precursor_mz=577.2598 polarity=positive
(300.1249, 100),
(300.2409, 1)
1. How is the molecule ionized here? [2M+Na]+
2. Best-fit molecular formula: C12H23NO4S
3. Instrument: Bruker timsTOF Pro 2
4. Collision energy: 20/40/60 eV combined
5. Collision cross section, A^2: 237.7
